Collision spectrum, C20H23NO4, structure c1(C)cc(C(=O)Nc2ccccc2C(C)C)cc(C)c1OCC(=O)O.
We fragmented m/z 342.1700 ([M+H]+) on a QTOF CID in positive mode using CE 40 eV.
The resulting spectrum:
77.039 2 C6H5+
92.050 3 C6H6N+
105.071 11 C8H9+
121.066 2 C8H9O+
135.081 12 C9H11O+
137.060 3 C8H9O2+
144.081 3 C10H10N+
148.052 5 C9H8O2+
149.060 35 C9H9O2+
207.066 100 C11H11O4+
241.110 3 C15H15NO2+
300.124 3 C17H18NO4+
CCS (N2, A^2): 188.2
